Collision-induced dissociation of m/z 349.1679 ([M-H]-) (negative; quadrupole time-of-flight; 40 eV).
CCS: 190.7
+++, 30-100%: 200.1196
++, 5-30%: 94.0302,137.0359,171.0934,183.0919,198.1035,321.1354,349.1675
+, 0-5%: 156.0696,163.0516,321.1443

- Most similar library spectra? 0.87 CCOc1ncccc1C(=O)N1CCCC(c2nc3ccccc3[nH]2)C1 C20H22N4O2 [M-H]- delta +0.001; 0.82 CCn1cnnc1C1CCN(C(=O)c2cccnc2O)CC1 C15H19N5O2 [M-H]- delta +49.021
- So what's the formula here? C20H22N4O2
- Fragment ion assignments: 321.1354 C18H17N4O2-; 200.1196 C12H14N3-; 183.0919 C12H11N2-; 171.0934 C11H11N2-; 137.0359 C6H5N2O2-
- Can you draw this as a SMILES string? CCOc1ncccc1C(=O)N1CCC(c2nc3ccccc3[nH]2)CC1
